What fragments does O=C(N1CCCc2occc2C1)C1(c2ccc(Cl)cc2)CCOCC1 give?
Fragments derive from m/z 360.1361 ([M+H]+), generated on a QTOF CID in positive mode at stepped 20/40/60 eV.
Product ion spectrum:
s (over 30%): m/z 121.0655 [C8H9O+] 125.0158 [C7H6Cl+] 195.0579 [C11H12ClO+]
m (5 to 30%): m/z 77.0395 [C6H5+] 91.0550 [C7H7+] 93.0708 [C7H9+] 103.0549 [C8H7+] 129.0703 [C10H9+] 130.0779 [C10H10+] 137.0161 [C8H6Cl+] 139.0314 [C8H8Cl+] 142.0784 [C11H10+] 151.0315 [C9H8Cl+] 165.0474 [C10H10Cl+] 177.0474 [C11H10Cl+] 360.1371 [C20H23ClNO3+]
